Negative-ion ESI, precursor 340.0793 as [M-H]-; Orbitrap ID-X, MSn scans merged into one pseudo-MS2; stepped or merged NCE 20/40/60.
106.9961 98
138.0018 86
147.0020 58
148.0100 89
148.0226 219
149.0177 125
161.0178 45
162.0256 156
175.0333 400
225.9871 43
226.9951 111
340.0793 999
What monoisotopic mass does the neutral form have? 341.0868. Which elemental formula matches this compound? C14H19N3O3S2. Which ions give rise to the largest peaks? 226.9951 C8H7N2O2S2-, 175.0333 C9H7N2S-, 162.0256 C8H6N2S-, 149.0177 C7H5N2S-, 148.0226 C8H6NS-. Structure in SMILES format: CS(=O)(=O)c1cccc2sc(NCCN3CCOCC3)nc12.
